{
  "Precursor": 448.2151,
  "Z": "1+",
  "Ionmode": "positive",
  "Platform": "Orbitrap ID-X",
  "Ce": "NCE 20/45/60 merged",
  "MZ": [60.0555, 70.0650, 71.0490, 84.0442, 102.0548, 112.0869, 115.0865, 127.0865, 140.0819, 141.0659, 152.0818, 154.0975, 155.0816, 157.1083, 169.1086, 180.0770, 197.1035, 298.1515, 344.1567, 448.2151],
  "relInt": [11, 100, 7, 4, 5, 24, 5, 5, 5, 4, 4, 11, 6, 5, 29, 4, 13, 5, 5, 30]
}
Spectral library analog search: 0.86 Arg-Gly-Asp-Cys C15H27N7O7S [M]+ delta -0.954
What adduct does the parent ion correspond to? [M+H]+
Monoisotopic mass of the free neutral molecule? 447.2078
Assigned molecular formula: C16H29N7O8
Annotate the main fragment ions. 197.1035 C8H13N4O2+, 169.1086 C7H13N4O+, 154.0975 C7H12N3O+, 112.0869 C5H10N3+, 70.0650 C4H8N+
Annotated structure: NC(N)=NCCCC(N)C(=O)NCC(=O)NC(CCC(=O)O)C(=O)NC(CO)C(=O)O
What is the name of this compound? Arg-gly-glu-ser
